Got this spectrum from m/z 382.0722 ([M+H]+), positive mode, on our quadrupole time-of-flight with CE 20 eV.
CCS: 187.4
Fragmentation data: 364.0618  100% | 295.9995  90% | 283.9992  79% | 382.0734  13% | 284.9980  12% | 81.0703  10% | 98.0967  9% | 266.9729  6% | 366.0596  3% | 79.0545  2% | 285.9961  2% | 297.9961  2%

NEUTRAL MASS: 381.0647
PRECURSOR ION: C17H18Cl2N3O3+
FRAGMENTS: 364.0618 C17H16Cl2N3O2+, 295.9995 C12H8Cl2N3O2+, 283.9992 C11H8Cl2N3O2+
NEUTRAL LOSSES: H2O (water) to 364.0618
FORMULA: C17H17Cl2N3O3
RDBE: 10
GROUPS: amide; alcohol; benzene ring; piperidine; aryl chloride
SMILES: CC1(O)CCN(C(=O)c2ccc(Oc3cccc(Cl)c3Cl)nn2)CC1
